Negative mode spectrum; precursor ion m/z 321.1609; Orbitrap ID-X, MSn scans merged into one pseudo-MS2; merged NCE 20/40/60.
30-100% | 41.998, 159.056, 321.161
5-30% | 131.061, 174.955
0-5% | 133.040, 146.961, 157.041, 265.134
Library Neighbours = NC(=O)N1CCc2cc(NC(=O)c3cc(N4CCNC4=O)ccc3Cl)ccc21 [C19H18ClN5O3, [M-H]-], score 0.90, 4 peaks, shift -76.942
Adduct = [M-H]-
Formula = C20H22N2O2
Precursor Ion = C20H21N2O2-
Smiles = Cc1cc(C)cc(C(=O)Nc2cccc(N3CCCCC3=O)c2)c1
